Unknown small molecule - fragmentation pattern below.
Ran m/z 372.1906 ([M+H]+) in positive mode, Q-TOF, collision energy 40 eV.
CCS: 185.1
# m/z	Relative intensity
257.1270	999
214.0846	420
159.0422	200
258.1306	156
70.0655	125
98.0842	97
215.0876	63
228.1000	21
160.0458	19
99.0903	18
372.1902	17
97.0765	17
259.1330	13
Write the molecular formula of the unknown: C18H24F3N3O2
Which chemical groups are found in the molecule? amide; tertiary amine; benzene ring; piperazine; morpholine; trifluoromethyl
Identify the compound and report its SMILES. O=C(CN1CCN(Cc2cccc(C(F)(F)F)c2)CC1)N1CCOCC1
